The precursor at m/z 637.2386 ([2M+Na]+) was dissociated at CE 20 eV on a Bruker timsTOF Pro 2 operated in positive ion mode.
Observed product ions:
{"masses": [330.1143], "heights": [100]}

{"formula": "C16H21NO3S", "fragments": "330.1143 C16H21NNaO3S+"}
